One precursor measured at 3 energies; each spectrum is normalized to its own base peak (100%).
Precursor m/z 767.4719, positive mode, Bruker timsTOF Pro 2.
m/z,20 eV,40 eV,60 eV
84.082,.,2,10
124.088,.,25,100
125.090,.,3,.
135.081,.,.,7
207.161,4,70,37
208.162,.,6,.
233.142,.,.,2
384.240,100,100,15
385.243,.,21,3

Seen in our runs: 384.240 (C21H30N5O2+) tops the low-energy scan, 124.088 (C6H10N3+) tops the high-energy scan.
Question: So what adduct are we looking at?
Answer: [2M+H]+
Question: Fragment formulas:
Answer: 384.240 C21H30N5O2+, 207.161 C11H19N4+, 124.088 C6H10N3+
Question: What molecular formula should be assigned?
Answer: C21H29N5O2
Question: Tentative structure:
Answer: COc1cc(C)ccc1CNC(=O)N1CCCCC1c1nnc2n1CCCC2
